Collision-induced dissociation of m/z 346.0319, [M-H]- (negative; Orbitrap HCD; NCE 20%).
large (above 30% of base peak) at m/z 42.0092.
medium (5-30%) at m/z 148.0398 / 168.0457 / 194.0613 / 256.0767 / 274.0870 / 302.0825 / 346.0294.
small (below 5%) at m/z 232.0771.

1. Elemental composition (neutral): C14H14BrN5O
2. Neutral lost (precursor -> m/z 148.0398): C8H9BrN
3. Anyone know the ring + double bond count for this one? 10
4. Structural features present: benzene ring, furan, aryl bromide
5. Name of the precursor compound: N-{[5-(4-bromo-3-methylphenyl)furan-2-yl]methyl}-1-methyl-1H-tetrazol-5-amine
6. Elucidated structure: Cc1cc(-c2ccc(CNc3nnnn3C)o2)ccc1Br
